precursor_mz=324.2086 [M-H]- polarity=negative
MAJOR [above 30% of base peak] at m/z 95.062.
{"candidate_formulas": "C20H27N3O (+1.4 ppm), C15H33FNO3P (-7.2 ppm), C16H33ClFNO2 (-7.7 ppm), C14H32ClN3O3 (+8.2 ppm), C13H32N3O4P (+8.7 ppm); 16 CHNOPSFCl formulas within 10 ppm", "formula": "C20H27N3O", "groups": "amide, benzene ring, pyrazole", "smiles": "Cc1cc(CC(=O)NCC2(c3ccccc3)CCCCCC2)n[nH]1", "name": "2-(5-methyl-1H-pyrazol-3-yl)-N-[(1-phenylcycloheptyl)methyl]acetamide", "instrument": "Bruker timsTOF Pro 2", "collision_energy": "40 eV", "ccs": "182.0"}
